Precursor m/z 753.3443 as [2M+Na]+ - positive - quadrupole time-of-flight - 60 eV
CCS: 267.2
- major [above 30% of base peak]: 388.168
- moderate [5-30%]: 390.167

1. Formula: C18H27N3O3S
2. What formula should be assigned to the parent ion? C36H54N6NaO6S2+
3. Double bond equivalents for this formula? 7
